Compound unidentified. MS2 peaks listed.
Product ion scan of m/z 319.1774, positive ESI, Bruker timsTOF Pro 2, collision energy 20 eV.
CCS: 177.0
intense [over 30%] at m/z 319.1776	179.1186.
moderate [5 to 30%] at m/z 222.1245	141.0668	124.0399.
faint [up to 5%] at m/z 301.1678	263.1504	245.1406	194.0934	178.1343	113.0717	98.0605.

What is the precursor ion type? [M+H]+. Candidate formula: C16H22N4O3. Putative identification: N-[(1S,3R)-3-[(5-ethyl-1,3,4-oxadiazol-2-yl)methyl]cyclopentyl]-2,5-dimethyl-1,3-oxazole-4-carboxamide. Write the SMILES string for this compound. CCc1nnc(CC2CCC(NC(=O)c3nc(C)oc3C)C2)o1.
